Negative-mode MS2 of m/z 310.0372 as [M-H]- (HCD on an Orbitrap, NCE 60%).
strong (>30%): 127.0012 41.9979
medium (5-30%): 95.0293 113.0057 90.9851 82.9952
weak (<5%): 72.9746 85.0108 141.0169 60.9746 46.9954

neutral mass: 311.0450
precursor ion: C14H13FNO2S2-
fragments: 41.9979 CNO-
formula: C14H14FNO2S2
rdbe: 8
groups: amide, alcohol, thioether, benzene ring, thiophene, aryl fluoride
smiles: O=C(CSc1ccc(F)cc1)NCC(O)c1ccsc1
